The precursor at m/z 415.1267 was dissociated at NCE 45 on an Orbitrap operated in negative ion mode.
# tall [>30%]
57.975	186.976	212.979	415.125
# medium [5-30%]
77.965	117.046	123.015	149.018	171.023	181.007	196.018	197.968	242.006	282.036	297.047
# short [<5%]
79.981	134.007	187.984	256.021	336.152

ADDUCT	[M-H]-
FORMULA	C20H24N4O2S2
SMILES	NS(=O)(=O)c1ccc(NC(=S)N2CCN(CC=Cc3ccccc3)CC2)cc1
